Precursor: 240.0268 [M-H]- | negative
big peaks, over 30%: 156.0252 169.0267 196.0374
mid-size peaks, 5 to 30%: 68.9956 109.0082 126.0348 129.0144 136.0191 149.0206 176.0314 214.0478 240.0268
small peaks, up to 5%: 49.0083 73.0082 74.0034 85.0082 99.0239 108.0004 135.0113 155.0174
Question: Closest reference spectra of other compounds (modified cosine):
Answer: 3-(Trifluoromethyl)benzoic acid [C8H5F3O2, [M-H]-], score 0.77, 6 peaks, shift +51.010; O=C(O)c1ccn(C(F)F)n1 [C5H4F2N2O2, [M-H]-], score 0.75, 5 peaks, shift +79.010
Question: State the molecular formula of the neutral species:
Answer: C11H6F3NO2
Question: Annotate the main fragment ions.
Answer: 196.0374 C10H5F3N-, 176.0314 C10H4F2N-, 156.0252 C10H3FN-, 136.0191 C10H2N-, 109.0082 C9H-
Question: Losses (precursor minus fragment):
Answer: CO2 (carbon dioxide) to 196.0374
Question: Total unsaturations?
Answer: 8
Question: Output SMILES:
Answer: O=C(O)c1cncc2c(C(F)(F)F)cccc12
Question: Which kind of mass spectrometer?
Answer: Orbitrap ID-X, MSn scans merged into one pseudo-MS2
Question: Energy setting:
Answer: NCE 15/20/30/40/60 merged
